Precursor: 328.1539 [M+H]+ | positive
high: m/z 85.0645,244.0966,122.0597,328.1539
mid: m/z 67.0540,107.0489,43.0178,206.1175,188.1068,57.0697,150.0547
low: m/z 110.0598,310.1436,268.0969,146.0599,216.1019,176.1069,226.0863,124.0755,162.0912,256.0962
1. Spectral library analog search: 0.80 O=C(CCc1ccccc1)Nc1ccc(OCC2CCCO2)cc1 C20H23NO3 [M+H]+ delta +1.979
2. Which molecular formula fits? C19H21NO4
3. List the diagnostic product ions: 57.0697 = butyl cation
4. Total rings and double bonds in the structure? 10
5. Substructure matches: amide; benzene ring
6. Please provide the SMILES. C(Oc1cccc(NC(=O)COc2ccccc2)c1)C1CCCO1
7. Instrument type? Orbitrap ID-X
8. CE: 20% (normalized)
